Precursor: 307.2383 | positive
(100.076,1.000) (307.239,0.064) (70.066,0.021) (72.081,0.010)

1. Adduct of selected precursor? [M+H]+
2. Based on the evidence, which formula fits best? C18H30N2O2
3. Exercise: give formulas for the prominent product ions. 100.076 C5H10NO+
4. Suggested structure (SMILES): N1(CC(=O)NCCC23CC4CC(CC(C4)C2)C3)CCOCC1
5. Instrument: Bruker timsTOF Pro 2
6. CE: 40 eV
7. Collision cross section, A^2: 186.6
